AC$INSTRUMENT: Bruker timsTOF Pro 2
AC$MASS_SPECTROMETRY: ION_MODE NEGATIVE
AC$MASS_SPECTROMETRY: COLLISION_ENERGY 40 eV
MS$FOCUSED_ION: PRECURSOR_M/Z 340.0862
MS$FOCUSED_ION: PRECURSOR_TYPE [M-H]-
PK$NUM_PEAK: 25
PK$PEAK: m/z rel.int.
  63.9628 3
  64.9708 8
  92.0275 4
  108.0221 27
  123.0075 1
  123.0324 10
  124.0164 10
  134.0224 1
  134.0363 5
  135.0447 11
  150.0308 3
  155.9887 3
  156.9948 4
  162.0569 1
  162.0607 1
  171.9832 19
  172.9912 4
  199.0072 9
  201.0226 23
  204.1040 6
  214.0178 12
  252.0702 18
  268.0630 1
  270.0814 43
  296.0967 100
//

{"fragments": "296.0967 C14H18NO4S-; 270.0814 C12H16NO4S-; 201.0226 C8H9O4S-; 171.9832 C6H4O4S-; 108.0221 C6H4O2-", "neutral_losses": "CO2 (carbon dioxide) to 296.0967", "formula": "C15H19NO6S", "name": "2-[1-(2,3-dihydro-1,4-benzodioxine-5-sulfonyl)piperidin-2-yl]acetic acid", "smiles": "O1CCOc2cccc(S(=O)(=O)N3CCCCC3CC(=O)O)c21"}
